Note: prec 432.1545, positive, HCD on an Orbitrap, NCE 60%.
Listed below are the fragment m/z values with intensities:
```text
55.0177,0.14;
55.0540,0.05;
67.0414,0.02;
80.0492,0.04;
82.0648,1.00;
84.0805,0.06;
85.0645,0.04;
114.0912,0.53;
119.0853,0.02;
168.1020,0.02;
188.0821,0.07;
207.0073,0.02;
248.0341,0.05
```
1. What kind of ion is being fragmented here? [M+H]+
2. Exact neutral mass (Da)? 431.1473
3. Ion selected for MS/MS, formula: C19H23ClN7O3+
4. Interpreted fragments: 114.0912 C6H12NO+, 84.0805 C5H10N+, 82.0648 C5H8N+, 55.0540 C4H7+, 55.0177 C3H3O+
5. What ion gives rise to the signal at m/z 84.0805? C5H10N+
6. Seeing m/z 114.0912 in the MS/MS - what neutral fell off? C13H11ClN6O2
7. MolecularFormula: C19H22ClN7O3
8. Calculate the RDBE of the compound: 12
9. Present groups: amide, methoxy, pyrrolidine, pyrazole, pyrimidine, aryl chloride
10. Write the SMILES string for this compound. C=CC(=O)N1CC(COc2nc(Nc3cnn(C)c3)nc3[nH]cc(Cl)c23)C(OC)C1
